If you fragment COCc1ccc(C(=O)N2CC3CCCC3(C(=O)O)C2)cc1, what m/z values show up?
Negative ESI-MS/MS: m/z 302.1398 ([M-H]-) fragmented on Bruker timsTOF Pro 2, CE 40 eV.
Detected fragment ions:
116.051,10 C8H6N-|121.065,100 C8H9O-|164.072,41 C9H10NO2-|258.150,39 C16H20NO2-
CCS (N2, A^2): 192.1
